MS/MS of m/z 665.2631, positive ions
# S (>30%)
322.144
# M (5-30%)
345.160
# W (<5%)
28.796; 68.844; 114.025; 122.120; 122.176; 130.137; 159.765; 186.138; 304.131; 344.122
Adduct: [2M+Na]+
Formula: C20H19NO3
Rdbe: 12
Smiles: Cc1ccc(C)c(NC(=O)c2cc(=O)c3c(C)cc(C)cc3o2)c1
Instrument: Bruker timsTOF Pro 2
Collision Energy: 60 eV
Ccs: 223.8
